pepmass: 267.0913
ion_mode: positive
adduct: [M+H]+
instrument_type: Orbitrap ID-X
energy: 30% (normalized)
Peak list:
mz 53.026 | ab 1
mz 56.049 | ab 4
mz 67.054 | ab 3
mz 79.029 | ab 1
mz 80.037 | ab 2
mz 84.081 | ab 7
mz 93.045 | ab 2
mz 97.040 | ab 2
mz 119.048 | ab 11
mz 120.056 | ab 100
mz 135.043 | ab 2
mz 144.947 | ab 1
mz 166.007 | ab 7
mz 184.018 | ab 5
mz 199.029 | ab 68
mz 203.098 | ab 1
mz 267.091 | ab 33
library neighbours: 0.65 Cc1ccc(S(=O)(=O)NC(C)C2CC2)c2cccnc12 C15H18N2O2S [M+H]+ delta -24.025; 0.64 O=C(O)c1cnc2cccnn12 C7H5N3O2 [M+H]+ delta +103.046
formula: C11H14N4O2S
precursor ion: C11H15N4O2S+
fragments: 199.029 C6H7N4O2S+; 166.007 C6H4N3OS+; 120.056 C6H6N3+; 119.048 C6H5N3+; 84.081 C5H10N+
smiles: CCC1CC1NS(=O)(=O)c1cnc2cccnn12
name: N-[(1R,2R)-2-ethylcyclopropyl]imidazo[1,2-b]pyridazine-3-sulfonamide
